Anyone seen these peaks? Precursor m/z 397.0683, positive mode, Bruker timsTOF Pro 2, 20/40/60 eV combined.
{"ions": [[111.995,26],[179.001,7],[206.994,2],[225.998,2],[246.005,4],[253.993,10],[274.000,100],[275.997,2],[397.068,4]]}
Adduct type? [M+H]+
Predicted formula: C17H12ClF3N4O2
Present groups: amide; methoxy; benzene ring; pyridine; pyrazole; trifluoromethyl; aryl chloride
Deduced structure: COc1ccccc1NC(=O)c1cnn(-c2ncccc2Cl)c1C(F)(F)F
